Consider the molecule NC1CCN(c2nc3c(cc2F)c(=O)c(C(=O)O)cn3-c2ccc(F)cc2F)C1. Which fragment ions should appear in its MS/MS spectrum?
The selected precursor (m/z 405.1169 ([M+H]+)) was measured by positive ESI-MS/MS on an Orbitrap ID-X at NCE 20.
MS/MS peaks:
304.0690 [5](C15H9F3N3O+)  333.0952 [5](C16H12F3N4O+)  344.1003 [55](C18H13F3N3O+)  348.0578 [2]  361.1266 [19](C18H16F3N4O+)  387.1074 [3](C19H14F3N4O2+)  388.0904 [10](C19H13F3N3O3+)  405.1170 [100](C19H16F3N4O3+)
